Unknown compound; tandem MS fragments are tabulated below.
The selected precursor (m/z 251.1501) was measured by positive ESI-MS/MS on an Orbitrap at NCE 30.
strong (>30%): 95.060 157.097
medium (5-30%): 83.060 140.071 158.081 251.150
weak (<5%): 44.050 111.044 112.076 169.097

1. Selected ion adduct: [M+H]+
2. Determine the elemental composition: C12H18N4O2
3. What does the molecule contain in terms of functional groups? amide, secondary amine, pyrrolidine, imidazole
4. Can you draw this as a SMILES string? Cc1[nH]cnc1CNC(=O)C12CNCC1COC2
5. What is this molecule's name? rac-(3aR,6aR)-N-[(5-methyl-1H-imidazol-4-yl)methyl]-hexahydro-1H-furo[3,4-c]pyrrole-3a-carboxamide
